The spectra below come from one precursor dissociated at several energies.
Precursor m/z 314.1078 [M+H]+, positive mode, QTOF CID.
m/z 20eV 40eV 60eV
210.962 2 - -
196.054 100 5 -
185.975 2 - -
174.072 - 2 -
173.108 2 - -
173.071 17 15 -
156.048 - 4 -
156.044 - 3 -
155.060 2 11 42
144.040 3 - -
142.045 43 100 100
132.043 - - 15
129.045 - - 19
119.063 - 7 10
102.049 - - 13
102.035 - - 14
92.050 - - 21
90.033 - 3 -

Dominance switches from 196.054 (C8H10N3OS+) to 142.045 (C5H8N3S+) across the collision energy range.
FRAGMENTS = 196.054 C8H10N3OS+; 173.071 C10H9N2O+; 155.060 C10H7N2+; 142.045 C5H8N3S+; 132.043 C8H6NO+; 129.045 C8H5N2+; 102.035 C7H4N+; 92.050 C6H6N+
FORMULA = C15H15N5OS
SMILES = N#Cc1ccccc1NC(=O)CCSc1nncn1C1CC1
NAME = N-(2-cyanophenyl)-3-[(4-cyclopropyl-4H-1,2,4-triazol-3-yl)sulfanyl]propanamide
